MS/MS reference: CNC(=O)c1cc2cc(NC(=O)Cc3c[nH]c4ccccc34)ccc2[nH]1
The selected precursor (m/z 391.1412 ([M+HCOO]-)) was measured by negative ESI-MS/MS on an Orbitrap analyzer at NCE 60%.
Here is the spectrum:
> 30 %: m/z 131.0609 [C8H7N2-] 130.0656 [C9H8N-] 157.0400 [C9H5N2O-]
5–30 %: m/z 128.0501 [C9H6N-] 288.1137 [C18H14N3O-] 188.0822 [C10H10N3O-] 146.0605 [C9H8NO-]
≤ 5 %: m/z 187.0744 [C10H9N3O-] 129.0453 [C8H5N2-] 214.0616 [C11H8N3O2-] 156.0449 [C10H6NO-] 116.0501 [C8H6N-]
